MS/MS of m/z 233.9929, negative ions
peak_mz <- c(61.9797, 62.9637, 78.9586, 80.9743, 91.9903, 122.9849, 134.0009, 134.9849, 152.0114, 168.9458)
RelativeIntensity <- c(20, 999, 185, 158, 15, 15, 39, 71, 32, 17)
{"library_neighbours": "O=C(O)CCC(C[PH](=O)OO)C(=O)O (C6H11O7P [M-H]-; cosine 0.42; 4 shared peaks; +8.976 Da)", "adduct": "[M-H]-", "formula": "C3H11NO7P2", "fragments": "152.0114 C3H7NO4P-; 134.9849 C3H4O4P-; 134.0009 C3H5NO3P-; 80.9743 H2O3P-; 78.9586 O3P-; 62.9637 O2P-", "diagnostic_ions": "78.9586 = metaphosphate", "smiles": "NCCC(O)(P(=O)(O)O)P(=O)(O)O", "name": "Pamidronic acid", "instrument": "Orbitrap ID-X", "collision_energy": "60% (normalized)"}
